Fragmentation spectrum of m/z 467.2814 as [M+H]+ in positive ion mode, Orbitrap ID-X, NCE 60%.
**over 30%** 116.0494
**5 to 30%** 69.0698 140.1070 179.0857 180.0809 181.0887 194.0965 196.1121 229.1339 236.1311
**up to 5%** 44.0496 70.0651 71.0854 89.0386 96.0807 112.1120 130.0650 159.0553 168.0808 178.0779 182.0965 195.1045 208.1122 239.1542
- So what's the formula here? C30H34N4O
- Give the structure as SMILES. N#Cc1ccc(CNC(=O)CCCCCN2CCN(c3ccccc3-c3ccccc3)CC2)cc1
